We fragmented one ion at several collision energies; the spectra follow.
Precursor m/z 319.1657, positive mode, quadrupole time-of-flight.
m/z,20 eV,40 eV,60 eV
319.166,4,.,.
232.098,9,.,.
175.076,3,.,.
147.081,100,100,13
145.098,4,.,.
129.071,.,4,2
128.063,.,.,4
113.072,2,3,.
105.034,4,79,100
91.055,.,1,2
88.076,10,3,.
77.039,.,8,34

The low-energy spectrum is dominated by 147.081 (C10H11O+), the high-energy spectrum by 105.034 (C7H5O+).
ADDUCT: [M+H]+
FORMULA: C17H22N2O4
SMILES: COCCN1CN(C(=O)C2(c3ccccc3)CCCO2)CC1=O
